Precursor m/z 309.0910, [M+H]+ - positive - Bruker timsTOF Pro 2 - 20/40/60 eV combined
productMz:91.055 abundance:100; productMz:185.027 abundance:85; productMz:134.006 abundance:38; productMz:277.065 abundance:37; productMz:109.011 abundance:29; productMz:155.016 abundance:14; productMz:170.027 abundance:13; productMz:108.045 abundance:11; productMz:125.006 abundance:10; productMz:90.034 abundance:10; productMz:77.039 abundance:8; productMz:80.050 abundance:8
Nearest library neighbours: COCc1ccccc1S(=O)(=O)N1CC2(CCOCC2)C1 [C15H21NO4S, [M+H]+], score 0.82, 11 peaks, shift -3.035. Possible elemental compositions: C12H10F2N6O2 (+1.3 ppm), C14H16N2O4S (+2.1 ppm), C7H11ClF2N10 (+4.1 ppm), C9H17ClN6O2S (+4.9 ppm); 62 CHNOPSFCl formulas within 10 ppm. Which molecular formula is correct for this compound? C14H16N2O4S. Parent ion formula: C14H17N2O4S+. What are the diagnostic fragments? 91.055 = benzyl/tropylium; 77.039 = phenyl. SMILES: COCc1ccccc1S(=O)(=O)Nc1nocc1C1CC1.
